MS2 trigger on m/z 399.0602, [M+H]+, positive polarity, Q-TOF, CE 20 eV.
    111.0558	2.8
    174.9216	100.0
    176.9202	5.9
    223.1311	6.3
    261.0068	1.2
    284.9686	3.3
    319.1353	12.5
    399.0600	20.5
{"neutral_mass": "398.0524", "formula": "C14H19BrN6OS", "neutral_losses": "BrH (hydrogen bromide) to 319.1353", "rdbe": "8", "smiles": "NCCn1cc(C(=O)N2CCN(Cc3ccc(Br)s3)CC2)nn1"}
